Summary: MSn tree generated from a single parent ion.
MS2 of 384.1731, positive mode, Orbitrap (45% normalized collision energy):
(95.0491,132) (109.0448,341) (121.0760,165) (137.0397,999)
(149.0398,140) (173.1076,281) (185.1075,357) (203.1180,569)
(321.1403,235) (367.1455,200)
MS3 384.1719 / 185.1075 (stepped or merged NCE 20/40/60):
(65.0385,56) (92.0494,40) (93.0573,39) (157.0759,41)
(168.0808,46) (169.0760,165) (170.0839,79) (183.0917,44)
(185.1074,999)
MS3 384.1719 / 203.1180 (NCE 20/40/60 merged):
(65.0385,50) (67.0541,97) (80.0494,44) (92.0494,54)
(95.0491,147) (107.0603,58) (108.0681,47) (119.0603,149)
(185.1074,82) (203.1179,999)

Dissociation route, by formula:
C21H23FN3O3+, minus C9H10FNO3 gives C12H13N2+
C21H23FN3O3+, minus C9H8FNO2 gives C12H15N2O+
{"adduct": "[M+H]+", "formula": "C21H22FN3O3", "smiles": "NC(=O)C1CCN(c2ccccc2NC(=O)C2Cc3cc(F)ccc3O2)CC1"}
